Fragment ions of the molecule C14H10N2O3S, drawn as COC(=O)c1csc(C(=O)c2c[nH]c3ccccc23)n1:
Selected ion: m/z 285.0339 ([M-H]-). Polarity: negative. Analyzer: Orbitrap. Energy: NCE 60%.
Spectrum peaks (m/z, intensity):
tall: 65.998	81.975 [C3NS-]	82.983 [C3HNS-] | medium: 50.003	141.996 [C5H4NO2S-]	98.978 [C3HNOS-] | short: 82.029	90.985
